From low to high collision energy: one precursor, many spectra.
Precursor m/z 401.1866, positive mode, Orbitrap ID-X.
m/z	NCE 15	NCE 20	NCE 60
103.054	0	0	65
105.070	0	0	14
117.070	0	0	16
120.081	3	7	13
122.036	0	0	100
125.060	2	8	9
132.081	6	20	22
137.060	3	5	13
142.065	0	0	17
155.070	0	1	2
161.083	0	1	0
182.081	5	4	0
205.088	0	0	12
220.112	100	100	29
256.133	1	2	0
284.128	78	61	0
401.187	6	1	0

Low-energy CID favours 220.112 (C16H14N+), whereas high-energy CID favours 122.036 (C7H6O2+).
1. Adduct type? [M+H]+
2. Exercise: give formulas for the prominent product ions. 284.128 C17H18NO3+, 220.112 C16H14N+, 205.088 C15H11N+, 142.065 C10H8N+, 137.060 C8H9O2+, 132.081 C9H10N+, 122.036 C7H6O2+, 120.081 C8H10N+
3. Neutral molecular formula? C25H24N2O3
4. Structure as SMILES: COc1ccccc1OCC(=O)NCC(c1ccccc1)c1c[nH]c2ccccc12
